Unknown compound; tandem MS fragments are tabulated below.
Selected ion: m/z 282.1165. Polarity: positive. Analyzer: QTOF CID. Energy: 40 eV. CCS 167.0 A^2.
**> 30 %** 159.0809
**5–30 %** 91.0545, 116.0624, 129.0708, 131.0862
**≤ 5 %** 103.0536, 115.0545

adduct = [M+H]+
precursor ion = C14H20NO3S+
diagnostic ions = 91.0545 = benzyl/tropylium
formula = C14H19NO3S
rdbe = 6
smiles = CS(=O)(=O)CCNC(=O)c1ccc2c(c1)CCCC2
